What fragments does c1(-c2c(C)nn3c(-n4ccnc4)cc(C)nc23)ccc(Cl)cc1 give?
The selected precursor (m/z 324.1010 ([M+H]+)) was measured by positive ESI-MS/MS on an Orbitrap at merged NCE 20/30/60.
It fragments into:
  peak_mz  Relative
  69.0446         2
 119.0602         3
 164.0260         2
 176.0135         3
 179.0602         8
 180.0681        10
 187.0978         4
 188.0260         5
 190.0291         7
 191.0369         5
 215.0370        14
 220.0868         2
 221.0947         4
 248.1054         4
 256.0636        10
 283.0748         3
 288.1245         2
 324.1010       100
